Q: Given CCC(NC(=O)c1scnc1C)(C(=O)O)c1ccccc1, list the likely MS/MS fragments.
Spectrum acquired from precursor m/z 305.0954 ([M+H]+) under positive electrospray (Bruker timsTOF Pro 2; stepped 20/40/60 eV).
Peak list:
70.995; 5 | 73.011; 20 | 79.054; 3 | 91.054; 9 | 98.006; 4 | 100.022; 83 | 107.049; 6 | 115.055; 12 | 117.070; 10 | 126.001; 19 | 134.097; 17 | 135.080; 3 | 142.007; 2 | 142.066; 7 | 143.028; 75 | 160.076; 8 | 259.091; 65 | 261.086; 2 | 305.096; 100
Ion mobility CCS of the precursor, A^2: 172.0
